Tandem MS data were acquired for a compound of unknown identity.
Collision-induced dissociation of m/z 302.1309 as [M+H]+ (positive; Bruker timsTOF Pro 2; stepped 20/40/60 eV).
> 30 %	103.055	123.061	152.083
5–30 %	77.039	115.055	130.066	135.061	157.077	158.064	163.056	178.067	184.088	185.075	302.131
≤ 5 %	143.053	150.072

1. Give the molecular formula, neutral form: C16H16FN3O2
2. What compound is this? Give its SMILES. CCCc1nc(-c2noc(C(F)Cc3ccccc3)n2)co1
